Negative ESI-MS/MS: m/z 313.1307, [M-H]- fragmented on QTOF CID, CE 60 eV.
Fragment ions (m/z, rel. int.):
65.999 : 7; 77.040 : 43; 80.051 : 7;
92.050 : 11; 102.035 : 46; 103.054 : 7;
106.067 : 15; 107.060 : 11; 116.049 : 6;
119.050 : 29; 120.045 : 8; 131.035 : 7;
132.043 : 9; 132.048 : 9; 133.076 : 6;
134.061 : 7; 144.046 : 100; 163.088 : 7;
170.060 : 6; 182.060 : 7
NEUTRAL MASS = 314.1379
PRECURSOR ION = C16H17N4O3-
FRAGMENTS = 144.046 C9H6NO-, 106.067 C7H8N-, 102.035 C7H4N-, 92.050 C6H6N-, 77.040 C6H5-
FORMULA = C16H18N4O3
RDBE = 10
GROUPS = carboxylic acid; amide; benzene ring; piperidine
SMILES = O=C(O)c1ccc(C(=O)N2CCCC(Cn3ccnn3)C2)cc1
NAME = 4-{3-[(1H-1,2,3-triazol-1-yl)methyl]piperidine-1-carbonyl}benzoic acid
